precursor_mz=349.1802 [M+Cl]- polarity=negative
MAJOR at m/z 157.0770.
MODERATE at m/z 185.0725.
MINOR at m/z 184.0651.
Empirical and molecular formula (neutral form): C18H26N4O. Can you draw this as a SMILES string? Cc1cccc2[nH]c(CCC(=O)N3CCCC(C(C)N)C3)nc12. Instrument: Bruker timsTOF Pro 2. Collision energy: 60 eV. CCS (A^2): 185.8.
